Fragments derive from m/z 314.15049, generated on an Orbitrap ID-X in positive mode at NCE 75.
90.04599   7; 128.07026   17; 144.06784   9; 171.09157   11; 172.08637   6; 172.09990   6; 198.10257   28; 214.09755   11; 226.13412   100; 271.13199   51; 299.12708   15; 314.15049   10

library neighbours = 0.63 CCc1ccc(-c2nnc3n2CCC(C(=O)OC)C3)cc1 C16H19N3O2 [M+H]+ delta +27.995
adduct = [M+H]+
formula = C17H19N3O3
neutral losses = CH3 (a methyl radical) to 299.12708
smiles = COc1ccc(-c2cc(N3CCCC(C(=O)O)C3)ncn2)cc1
